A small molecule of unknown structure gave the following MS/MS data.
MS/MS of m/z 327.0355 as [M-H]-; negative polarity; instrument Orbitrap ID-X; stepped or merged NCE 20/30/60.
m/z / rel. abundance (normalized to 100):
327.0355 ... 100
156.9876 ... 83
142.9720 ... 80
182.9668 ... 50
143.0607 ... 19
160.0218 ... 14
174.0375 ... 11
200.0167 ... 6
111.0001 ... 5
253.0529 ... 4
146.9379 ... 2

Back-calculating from [M-H]-, 327.0355 + 1.0073 yields a neutral mass of 328.0428 Da.
5 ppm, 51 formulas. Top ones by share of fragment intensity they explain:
C8H17N4O4PS2 -0.3 ppm, 99%
C7H11ClF2N8OS -1.6 ppm, 99%
C16H13N2O2PS -2.3 ppm, 99%
C17H13ClN2OS -2.9 ppm, 99%
Both C17H13ClN2OS and C8H17N4O4PS2 account for the product ions equally. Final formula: C17H13ClN2OS (-2.9 ppm, RDBE 12).
So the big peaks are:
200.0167 C11H6NOS-, loss of C6H6ClN
182.9668 C8H4ClOS-, loss of C9H8N2
156.9876 C7H6ClS-, loss of C10H6N2O
143.0607 C9H7N2-, loss of C8H5ClOS
142.9720 C6H4ClS-, loss of C11H8N2O
111.0001 C6H4Cl-, loss of C11H8N2OS
Structure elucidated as O=C(CSc1ccc(Cl)cc1)Nc1cccc2ncccc12; its formula is C17H13ClN2OS.
